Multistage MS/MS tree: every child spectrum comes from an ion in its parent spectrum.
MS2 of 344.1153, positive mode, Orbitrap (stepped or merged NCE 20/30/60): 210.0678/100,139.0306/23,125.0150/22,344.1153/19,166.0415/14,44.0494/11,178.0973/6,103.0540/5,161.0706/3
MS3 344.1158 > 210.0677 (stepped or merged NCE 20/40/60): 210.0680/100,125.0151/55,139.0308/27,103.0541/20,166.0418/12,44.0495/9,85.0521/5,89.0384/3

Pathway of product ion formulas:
C18H19ClN3O2+ -(C7H6N2O)-> C11H13ClNO+
- Adduct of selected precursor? [M+H]+
- Composition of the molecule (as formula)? C18H18ClN3O2
- Top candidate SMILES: O=C(CCc1cccc(Cl)c1)NCCn1cc(-c2ccoc2)cn1
